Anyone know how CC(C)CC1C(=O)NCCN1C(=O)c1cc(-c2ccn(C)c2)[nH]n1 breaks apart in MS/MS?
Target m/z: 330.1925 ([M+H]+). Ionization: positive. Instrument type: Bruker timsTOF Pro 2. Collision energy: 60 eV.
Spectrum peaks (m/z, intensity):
173.083[100]
118.065[96]
119.061[83]
174.067[36]
117.058[30]
91.055[25]
94.065[18]
158.059[11]
92.050[10]
81.057[8]
77.039[7]
156.056[5]
78.034[5]
146.072[5]
132.055[5]
80.049[4]
116.050[4]
90.046[3]
217.110[3]
65.039[3]
